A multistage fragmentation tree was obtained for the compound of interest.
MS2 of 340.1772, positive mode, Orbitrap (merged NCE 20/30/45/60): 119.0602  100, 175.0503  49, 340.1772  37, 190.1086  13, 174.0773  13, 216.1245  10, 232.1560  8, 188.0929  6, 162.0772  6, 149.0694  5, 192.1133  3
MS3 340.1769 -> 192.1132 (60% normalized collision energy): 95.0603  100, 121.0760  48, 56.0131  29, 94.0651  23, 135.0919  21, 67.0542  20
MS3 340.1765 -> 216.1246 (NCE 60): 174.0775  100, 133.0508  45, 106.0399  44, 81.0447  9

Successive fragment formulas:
C18H22N5O2+ -(C8H8N2O)-> C10H14N3O+
adduct	[M+H]+
formula	C18H21N5O2
smiles	C1CC(c2ccnn2C)CCN1C(=O)c1ccc(-c2cnn(C)c2)o1
